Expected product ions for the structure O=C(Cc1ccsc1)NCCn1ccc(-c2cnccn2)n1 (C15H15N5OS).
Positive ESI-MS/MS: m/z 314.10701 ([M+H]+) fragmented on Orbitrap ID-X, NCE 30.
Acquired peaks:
| m/z | rel. int. |
|---|---|
| 97.01054 | 6 |
| 147.06650 | 2 |
| 168.04783 | 100 |
| 173.08233 | 2 |
| 190.10892 | 6 |
